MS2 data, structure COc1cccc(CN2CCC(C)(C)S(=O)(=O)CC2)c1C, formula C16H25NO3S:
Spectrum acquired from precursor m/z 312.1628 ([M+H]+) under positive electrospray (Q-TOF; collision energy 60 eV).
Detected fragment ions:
strong (>30%): 77.0394 79.0551 103.0548 105.0706
medium (5-30%): 135.0813
weak (<5%): 91.0553
CCS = 170.7
